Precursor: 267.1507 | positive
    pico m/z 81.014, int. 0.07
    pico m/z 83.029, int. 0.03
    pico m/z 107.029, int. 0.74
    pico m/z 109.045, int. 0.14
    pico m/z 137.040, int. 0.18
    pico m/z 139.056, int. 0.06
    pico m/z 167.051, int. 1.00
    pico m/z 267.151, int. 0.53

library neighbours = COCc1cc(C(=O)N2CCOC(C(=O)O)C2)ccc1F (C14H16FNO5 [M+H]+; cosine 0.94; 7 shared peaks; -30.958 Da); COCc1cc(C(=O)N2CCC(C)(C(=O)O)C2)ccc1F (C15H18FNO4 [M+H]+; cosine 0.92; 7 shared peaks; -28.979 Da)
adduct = [M+H]+
formula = C14H19FN2O2
smiles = COCc1cc(C(=O)N(C)C2CCNC2)ccc1F
name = 4-fluoro-3-(methoxymethyl)-N-methyl-N-(pyrrolidin-3-yl)benzamide
instrument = Bruker timsTOF Pro 2
collision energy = stepped 20/40/60 eV
ccs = 166.3
